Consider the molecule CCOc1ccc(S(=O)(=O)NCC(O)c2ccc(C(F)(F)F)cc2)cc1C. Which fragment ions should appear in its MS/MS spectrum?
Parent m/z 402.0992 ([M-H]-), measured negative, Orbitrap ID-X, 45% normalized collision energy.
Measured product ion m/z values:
[121.053:3] / [145.026:7] / [155.031:100] / [170.003:4] / [175.037:60] / [185.014:11] / [198.022:4] C8H8NO3S- / [199.042:22] C9H11O3S- / [214.053:39] C9H12NO3S- / [256.064:10] C11H14NO4S-
